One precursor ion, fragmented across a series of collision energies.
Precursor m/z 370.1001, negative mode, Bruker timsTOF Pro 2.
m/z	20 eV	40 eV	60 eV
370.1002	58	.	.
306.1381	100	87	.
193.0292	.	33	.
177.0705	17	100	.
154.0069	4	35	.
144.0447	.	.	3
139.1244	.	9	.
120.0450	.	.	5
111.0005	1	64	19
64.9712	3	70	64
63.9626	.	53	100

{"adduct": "[M-H]-", "fragments": "177.0705 C6H13N2O2S-, 154.0069 C7H5ClNO-, 111.0005 C6H4Cl-, 64.9712 HO2S-, 63.9626 O2S-", "formula": "C16H22ClN3O3S", "smiles": "CN1CCC(NS(=O)(=O)C2CN(C(=O)c3cccc(Cl)c3)C2)CC1"}
